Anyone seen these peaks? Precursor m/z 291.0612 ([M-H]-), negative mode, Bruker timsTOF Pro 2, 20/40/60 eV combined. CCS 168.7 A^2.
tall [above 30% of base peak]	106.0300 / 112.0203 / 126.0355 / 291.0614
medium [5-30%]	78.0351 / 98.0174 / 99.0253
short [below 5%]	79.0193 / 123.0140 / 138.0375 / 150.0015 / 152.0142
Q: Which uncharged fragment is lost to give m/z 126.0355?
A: C8H7NOS
Q: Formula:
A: C14H13FN2O2S
Q: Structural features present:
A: amide; thioether; benzene ring; pyridine; aryl fluoride
Q: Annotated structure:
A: CSc1cccc(NC(=O)Cn2cc(F)ccc2=O)c1
